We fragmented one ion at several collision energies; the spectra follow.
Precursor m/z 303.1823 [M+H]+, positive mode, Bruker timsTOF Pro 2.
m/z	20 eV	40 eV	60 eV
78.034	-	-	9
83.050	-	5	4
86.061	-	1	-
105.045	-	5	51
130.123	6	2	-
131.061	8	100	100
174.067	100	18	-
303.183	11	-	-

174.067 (C9H8N3O+) rules the low-energy spectrum, and 131.061 (C8H7N2+) rules the high-energy one.
Molecular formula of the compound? C16H22N4O2
Any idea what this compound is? 3-ethyl-1-({imidazo[1,2-a]pyridin-2-yl}methyl)-3-[(oxolan-3-yl)methyl]urea
Structure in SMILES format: CCN(CC1CCOC1)C(=O)NCc1cn2ccccc2n1
